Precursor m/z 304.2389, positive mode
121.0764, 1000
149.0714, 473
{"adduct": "[M+H]+", "candidate_formulas": "C18H29N3O (+1.9 ppm), C15H30FN3O2 (-1.9 ppm), C16H34NO2P (-3.6 ppm), C11H26FN9 (+6.9 ppm), C15H33N3OS (-9.3 ppm); 6 CHNOPSFCl formulas within 10 ppm", "formula": "C18H29N3O", "rdbe": "6", "name": "1-(2,2-dipropylpyrrolidin-1-yl)-3-(2-methylpyrimidin-4-yl)propan-1-one", "smiles": "CCCC1(CCC)CCCN1C(=O)CCc1ccnc(C)n1", "instrument": "Bruker timsTOF Pro 2", "collision_energy": "40 eV", "ccs": "176.9"}
